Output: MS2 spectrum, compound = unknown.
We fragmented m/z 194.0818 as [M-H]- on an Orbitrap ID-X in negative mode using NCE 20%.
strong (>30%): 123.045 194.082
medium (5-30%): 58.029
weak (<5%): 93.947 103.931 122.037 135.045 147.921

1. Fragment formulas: 135.045 C8H7O2-, 123.045 C7H7O2-, 58.029 C2H4NO-
2. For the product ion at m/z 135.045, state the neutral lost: C2H5NO
3. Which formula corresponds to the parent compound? C10H13NO3
4. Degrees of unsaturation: 5
5. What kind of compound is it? Benzenediols
6. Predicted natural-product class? Alkaloids / Tyrosine alkaloids / Phenylethylamines
7. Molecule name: N-Acetyldopamine
8. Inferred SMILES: C(C)(=O)NCCc1ccc(O)c(O)c1
